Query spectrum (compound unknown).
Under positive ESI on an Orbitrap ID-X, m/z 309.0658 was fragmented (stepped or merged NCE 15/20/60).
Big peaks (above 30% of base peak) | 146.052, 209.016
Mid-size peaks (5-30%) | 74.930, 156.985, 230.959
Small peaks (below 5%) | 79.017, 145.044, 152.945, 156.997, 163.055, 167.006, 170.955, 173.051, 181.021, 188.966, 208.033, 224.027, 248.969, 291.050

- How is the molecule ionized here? [M+H]+
- Looking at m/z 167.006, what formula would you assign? C9H5ClF+
- What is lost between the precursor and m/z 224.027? CH3N5
- Formula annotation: C12H10ClFN6O
- What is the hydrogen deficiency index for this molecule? 10
- Can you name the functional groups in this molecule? benzene ring; furan; aryl fluoride; aryl chloride
- Propose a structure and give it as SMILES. Nc1nnnn1NCc1ccc(-c2ccc(F)c(Cl)c2)o1
